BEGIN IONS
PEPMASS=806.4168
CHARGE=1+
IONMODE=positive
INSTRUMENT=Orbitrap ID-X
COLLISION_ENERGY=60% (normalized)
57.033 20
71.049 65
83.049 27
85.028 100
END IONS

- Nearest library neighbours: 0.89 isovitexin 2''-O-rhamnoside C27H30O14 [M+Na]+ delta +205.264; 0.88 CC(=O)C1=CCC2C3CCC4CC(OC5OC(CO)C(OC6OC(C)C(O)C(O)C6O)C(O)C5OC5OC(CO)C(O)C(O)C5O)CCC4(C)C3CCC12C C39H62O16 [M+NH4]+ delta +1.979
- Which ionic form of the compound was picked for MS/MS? [M+NH4]+
- Write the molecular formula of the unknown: C38H60O17
- Proposed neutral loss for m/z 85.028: C34H59NO15
- Degrees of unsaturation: 9
- How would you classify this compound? Prenol lipids
- Which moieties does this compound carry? ester; alcohol; glycoside
- Putative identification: Dulcoside A
- Suggested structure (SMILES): C=C1CC23CCC4C(C)(C(=O)OC5OC(CO)C(O)C(O)C5O)CCCC4(C)C2CCC1(OC1OC(CO)C(O)C(O)C1OC1OC(C)C(O)C(O)C1O)C3
- Source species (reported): Stevia rebaudiana
